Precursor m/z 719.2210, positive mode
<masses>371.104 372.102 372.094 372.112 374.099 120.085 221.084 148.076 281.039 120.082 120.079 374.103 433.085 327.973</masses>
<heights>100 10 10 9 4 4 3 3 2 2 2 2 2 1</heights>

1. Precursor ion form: [2M+Na]+
2. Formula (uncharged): C17H20N2O4S
3. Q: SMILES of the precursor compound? c1(C2(CNC(=O)c3cc(S(=O)(=O)NC)oc3C)CC2)ccccc1
4. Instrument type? Bruker timsTOF Pro 2
5. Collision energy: 60 eV
6. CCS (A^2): 246.5
